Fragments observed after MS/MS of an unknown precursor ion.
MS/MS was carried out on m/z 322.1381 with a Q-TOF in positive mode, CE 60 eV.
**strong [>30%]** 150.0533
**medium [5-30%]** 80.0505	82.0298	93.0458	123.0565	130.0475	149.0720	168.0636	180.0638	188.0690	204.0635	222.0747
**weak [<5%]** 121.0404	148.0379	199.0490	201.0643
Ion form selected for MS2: [M+H]+. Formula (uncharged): C13H18F3N3O3. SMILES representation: COCc1nc(OC)cc(N2CCC(O)(C(F)(F)F)CC2)n1. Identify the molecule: 1-[6-methoxy-2-(methoxymethyl)pyrimidin-4-yl]-4-(trifluoromethyl)piperidin-4-ol.
